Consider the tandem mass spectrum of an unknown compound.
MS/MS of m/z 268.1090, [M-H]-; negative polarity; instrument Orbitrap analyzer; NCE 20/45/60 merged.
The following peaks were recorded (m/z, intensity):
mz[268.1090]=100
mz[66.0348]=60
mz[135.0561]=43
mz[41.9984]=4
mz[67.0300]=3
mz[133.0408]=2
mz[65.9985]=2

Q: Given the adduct [M-H]-, what is the neutral mass? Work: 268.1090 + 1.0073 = 269.1163 Da.
Considering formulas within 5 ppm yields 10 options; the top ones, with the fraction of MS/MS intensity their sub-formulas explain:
C15H15N3O2 -0.6 ppm, 100%
C10H16ClN7 +2.6 ppm, 59%
C10H15F4N3O +4.3 ppm, 61%
C12H16FN3O3 -4.8 ppm, 100%
Rather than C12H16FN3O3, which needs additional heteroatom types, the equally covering C15H15N3O2 is selected (-0.6 ppm, RDBE 10).
Main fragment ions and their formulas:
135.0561 C7H7N2O-, loss of C8H7NO
41.9984 CNO-, loss of C14H14N2O; cyanate
Substructure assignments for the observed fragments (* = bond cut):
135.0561 *c1cc(=O)[nH]c(C2CC2)n1
Note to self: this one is O=C(NCc1ccccc1)c1cc(=O)[nH]c(C2CC2)n1, C15H15N3O2.
